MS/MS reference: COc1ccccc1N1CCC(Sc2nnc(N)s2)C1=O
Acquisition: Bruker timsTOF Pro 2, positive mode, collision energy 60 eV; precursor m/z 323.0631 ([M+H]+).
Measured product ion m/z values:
**big peaks, >30%** 120.0450 [C7H6NO+]; 121.0528; 136.0763 [C8H10NO+]
**mid-size peaks, 5-30%** 77.0395 [C6H5+]; 93.0583 [C6H7N+]; 102.0129 [C2H4N3S+]; 106.0656 [C7H8N+]; 118.0657 [C8H8N+]; 130.0658 [C9H8N+]; 146.0607 [C9H8NO+]; 160.0764 [C10H10NO+]
**small peaks, <5%** 91.0550 [C7H7+]; 108.0812 [C7H10N+]; 147.0673
